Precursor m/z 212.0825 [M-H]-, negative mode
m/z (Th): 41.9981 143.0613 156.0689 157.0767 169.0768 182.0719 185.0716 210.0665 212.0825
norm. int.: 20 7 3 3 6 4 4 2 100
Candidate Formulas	C12H11N3O (-2.0 ppm), C7H11F4N3 (+4.1 ppm)
Formula	C12H11N3O
Diagnostic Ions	41.9981 = cyanate
Class	Organoheterocyclic compounds > Pyrrolopyridines
Groups	lactam; pyridine
Smiles	O=C1NCCc2[nH]c(-c3ccncc3)cc21
Instrument	Orbitrap ID-X, MSn scans merged into one pseudo-MS2
Collision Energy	NCE 20/40/60 merged
